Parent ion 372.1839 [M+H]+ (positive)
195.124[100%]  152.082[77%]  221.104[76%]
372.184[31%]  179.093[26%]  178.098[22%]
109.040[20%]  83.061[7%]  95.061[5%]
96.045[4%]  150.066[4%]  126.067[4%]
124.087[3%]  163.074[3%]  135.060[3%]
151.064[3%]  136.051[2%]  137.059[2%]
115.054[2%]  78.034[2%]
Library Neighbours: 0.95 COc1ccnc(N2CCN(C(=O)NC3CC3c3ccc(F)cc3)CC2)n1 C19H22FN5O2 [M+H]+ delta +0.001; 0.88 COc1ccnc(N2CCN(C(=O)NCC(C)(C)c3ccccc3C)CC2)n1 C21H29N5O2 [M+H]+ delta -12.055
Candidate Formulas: C18H29NO5S (-0.1 ppm), C21H26ClN3O (+0.5 ppm), C19H22FN5O2 (+2.3 ppm), C11H23F6N5O2 (+2.8 ppm), C14H29NO10 (-6.8 ppm); 55 CHNOPSFCl formulas within 10 ppm
Formula: C19H22FN5O2
Fragments: 221.104 C10H13N4O2+; 195.124 C9H15N4O+; 179.093 C8H11N4O+; 178.098 C9H12N3O+; 152.082 C7H10N3O+
Name: N-[(1R,2S)-2-(3-fluorophenyl)cyclopropyl]-4-(4-methoxypyrimidin-2-yl)piperazine-1-carboxamide
Smiles: COc1ccnc(N2CCN(C(=O)NC3CC3c3cccc(F)c3)CC2)n1
Instrument: Bruker timsTOF Pro 2
Collision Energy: 20/40/60 eV combined
Ccs: 180.4
